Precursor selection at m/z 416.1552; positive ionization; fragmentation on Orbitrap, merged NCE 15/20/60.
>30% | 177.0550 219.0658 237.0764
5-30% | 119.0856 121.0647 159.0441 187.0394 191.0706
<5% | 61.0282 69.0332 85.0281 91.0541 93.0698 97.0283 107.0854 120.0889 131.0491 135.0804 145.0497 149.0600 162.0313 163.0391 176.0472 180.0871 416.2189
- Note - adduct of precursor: [M+NH4]+
- Which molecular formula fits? C18H22O10
- The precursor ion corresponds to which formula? C18H26NO10+
- Peak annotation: 237.0764 C12H13O5+, 219.0658 C12H11O4+, 177.0550 C10H9O3+
- Classification: Organooxygen compounds / Carbohydrates and carbohydrate conjugates
- Which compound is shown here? Cnidioside B
- Output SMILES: COc1c(OC2OC(CO)C(O)C(O)C2O)c(CCC(=O)O)cc2ccoc12
